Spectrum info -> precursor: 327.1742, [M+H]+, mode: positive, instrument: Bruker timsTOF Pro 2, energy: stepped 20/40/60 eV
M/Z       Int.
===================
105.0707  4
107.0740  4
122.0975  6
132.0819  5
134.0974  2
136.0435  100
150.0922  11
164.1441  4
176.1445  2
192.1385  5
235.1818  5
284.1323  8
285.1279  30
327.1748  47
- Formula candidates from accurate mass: C16H26N2O3S (+1.6 ppm), C19H22F4 (+3.6 ppm), C16H26F4S (-6.8 ppm), C16H29ClF2S (+7.0 ppm), C16H23FN2O4 (+8.4 ppm); 38 CHNOPSFCl formulas within 10 ppm
- Give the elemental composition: C16H26N2O3S
- What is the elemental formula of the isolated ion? C16H27N2O3S+
- Fragment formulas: 285.1279 C13H21N2O3S+, 235.1818 C14H23N2O+, 192.1385 C12H18NO+, 150.0922 C9H12NO+, 136.0435 C4H10NO2S+, 132.0819 C9H10N+, 122.0975 C8H12N+, 105.0707 C8H9+
- Exam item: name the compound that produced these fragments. N-(2,5-dimethylphenyl)-2-(N-methylethanesulfonamido)-N-(propan-2-yl)acetamide
- Any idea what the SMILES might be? CN(CC(=O)N(c1cc(C)ccc1C)C(C)C)S(=O)(=O)CC
